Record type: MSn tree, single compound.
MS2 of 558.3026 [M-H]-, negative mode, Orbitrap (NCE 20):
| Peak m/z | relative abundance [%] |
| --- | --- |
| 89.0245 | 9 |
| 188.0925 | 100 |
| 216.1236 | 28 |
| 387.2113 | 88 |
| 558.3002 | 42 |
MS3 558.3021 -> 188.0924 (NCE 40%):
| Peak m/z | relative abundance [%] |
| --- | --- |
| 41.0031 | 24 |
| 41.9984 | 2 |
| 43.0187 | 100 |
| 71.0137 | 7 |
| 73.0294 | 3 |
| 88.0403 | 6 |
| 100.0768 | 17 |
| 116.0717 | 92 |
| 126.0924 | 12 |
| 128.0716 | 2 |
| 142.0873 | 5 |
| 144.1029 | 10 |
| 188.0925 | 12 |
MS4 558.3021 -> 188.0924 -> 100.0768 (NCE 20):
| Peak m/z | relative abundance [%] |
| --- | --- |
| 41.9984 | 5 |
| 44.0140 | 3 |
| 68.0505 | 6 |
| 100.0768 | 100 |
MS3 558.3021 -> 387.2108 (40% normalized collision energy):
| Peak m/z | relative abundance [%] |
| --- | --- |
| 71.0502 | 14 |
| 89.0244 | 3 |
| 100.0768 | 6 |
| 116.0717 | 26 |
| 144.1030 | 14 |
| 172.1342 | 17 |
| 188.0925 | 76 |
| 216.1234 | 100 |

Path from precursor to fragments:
C26H44N3O10- -(C18H30N2O6)-> C8H14NO4- -(C3H4O3)-> C5H10NO-
FORMULA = C26H45N3O10
SMILES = CC(O)C(=O)NC(C(=O)OC(C(=O)NC(C(=O)OC(C)C(=O)NC(C(=O)O)C(C)C)C(C)C)C(C)C)C(C)C
